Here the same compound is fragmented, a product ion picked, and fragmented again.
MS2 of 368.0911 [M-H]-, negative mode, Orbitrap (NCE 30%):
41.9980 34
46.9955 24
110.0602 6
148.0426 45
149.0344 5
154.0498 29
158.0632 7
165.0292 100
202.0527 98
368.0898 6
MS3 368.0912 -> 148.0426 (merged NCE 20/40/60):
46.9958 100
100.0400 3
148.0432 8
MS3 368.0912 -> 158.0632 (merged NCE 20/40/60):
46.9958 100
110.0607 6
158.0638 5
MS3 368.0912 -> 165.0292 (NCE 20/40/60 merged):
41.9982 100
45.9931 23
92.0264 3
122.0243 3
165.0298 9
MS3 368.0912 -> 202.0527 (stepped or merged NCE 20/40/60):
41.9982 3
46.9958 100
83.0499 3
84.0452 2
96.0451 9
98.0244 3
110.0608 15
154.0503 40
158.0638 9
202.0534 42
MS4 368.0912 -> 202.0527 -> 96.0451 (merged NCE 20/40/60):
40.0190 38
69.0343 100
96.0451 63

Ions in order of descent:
C15H18N3O6S- -(C8H6N2O5)-> C7H12NOS-
Q: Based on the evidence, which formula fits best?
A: C15H19N3O6S
Q: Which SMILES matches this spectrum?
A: CSCCC(NC(=O)CCNC(=O)c1ccc([N+](=O)[O-])cc1)C(=O)O
